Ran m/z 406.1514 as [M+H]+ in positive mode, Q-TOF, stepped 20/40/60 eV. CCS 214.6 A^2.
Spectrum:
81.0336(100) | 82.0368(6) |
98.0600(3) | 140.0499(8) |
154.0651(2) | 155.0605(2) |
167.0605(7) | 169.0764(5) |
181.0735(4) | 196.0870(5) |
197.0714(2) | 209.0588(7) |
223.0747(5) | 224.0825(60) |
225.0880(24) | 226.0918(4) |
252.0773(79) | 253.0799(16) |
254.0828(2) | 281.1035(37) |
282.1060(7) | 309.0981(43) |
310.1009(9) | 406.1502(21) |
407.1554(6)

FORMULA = C21H19N5O4
SMILES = Cn1c(=O)[nH]c2ncc(-c3cccc(C(=O)NCC(=O)NCc4ccco4)c3)cc21
